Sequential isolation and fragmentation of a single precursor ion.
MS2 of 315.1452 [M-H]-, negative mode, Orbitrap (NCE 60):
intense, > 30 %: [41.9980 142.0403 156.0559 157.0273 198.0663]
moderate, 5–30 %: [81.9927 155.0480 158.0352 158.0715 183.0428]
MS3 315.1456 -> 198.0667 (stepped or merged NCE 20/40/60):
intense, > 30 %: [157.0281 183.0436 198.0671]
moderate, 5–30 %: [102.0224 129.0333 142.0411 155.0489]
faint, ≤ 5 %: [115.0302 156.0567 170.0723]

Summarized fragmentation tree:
C16H19N4O3- -(C5H11NO2)-> C11H8N3O-
Which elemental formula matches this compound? C16H20N4O3. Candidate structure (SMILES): c12cc(C#N)ccc1NC(=O)C(NC(=O)OC(C)(C)C)C(C)N2.
